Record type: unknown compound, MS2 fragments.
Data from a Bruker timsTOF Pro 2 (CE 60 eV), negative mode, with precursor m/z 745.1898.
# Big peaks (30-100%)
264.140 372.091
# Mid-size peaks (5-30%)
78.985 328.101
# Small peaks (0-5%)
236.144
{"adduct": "[2M-H]-", "formula": "C19H19NO5S", "smiles": "CS(=O)(=O)Cc1cccc(C(=O)N2Cc3ccccc3CC2C(=O)O)c1"}
